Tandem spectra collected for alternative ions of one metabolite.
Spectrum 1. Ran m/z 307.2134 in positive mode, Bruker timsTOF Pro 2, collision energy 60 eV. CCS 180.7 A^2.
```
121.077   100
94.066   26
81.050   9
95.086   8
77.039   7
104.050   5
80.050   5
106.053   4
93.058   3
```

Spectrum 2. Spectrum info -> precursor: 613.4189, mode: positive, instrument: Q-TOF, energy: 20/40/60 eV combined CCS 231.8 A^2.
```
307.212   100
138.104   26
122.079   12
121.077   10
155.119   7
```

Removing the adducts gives 306.2061 from 307.2134 as [M+H]+, 306.2058 from 613.4189 as [2M+H]+.
FORMULA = C16H26N4O2
FRAGMENTS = from the [M+H]+ precursor, 121.077 C7H9N2+, 104.050 C7H6N+, 95.086 C7H11+, 94.066 C6H8N+, 77.039 C6H5+
SMILES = COCC1CCC(NC(=O)NC2CCCc3cn[nH]c32)CC1
